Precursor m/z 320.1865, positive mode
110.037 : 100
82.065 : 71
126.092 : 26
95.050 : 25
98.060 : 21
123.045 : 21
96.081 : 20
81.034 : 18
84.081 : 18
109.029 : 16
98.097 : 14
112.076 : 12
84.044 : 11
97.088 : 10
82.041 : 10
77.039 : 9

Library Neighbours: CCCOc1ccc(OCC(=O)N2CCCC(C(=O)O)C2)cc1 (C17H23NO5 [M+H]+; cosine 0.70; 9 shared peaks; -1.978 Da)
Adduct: [M+H]+
Formula: C18H25NO4
Fragments: 126.092 C7H12NO+, 110.037 C6H6O2+, 82.065 C5H8N+
Smiles: c1(OCCC)ccc(OCC(=O)N2CCC3(CCOC3)C2)cc1
Instrument: Bruker timsTOF Pro 2
Collision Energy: 60 eV
Ccs: 188.3
